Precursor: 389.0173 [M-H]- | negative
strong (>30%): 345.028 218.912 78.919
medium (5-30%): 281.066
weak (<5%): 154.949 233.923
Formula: C14H19BrN2O4S
Q: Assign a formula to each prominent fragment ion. 345.028 C13H18BrN2O2S-, 218.912 C6H4BrO2S-, 78.919 Br-
What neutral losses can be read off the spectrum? CO2 (carbon dioxide) to 345.028
Which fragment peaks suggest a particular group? 78.919 = bromide
Report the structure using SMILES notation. O=C(O)c1ccc(S(=O)(=O)NCCN2CCCCC2)c(Br)c1
Instrument: Bruker timsTOF Pro 2
CE: 40 eV
Collision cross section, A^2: 180.4
